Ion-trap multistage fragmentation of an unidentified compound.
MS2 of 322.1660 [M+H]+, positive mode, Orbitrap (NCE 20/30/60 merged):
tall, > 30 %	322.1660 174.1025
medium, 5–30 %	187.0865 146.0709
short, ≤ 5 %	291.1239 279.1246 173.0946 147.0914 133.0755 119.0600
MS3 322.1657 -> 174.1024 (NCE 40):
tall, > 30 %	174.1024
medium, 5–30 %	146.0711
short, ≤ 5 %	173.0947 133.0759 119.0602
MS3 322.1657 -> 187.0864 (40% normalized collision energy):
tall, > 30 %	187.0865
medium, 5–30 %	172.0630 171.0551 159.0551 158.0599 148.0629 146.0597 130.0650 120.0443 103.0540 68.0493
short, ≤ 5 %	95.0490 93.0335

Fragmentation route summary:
C18H20N5O+ -(C8H8N2O)-> C10H12N3+
C18H20N5O+ -(C7H9N3)-> C11H11N2O+
1. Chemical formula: C18H19N5O
2. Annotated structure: CN(c1nc2ccccc2o1)C1CN(c2cc3c(nn2)CCC3)C1
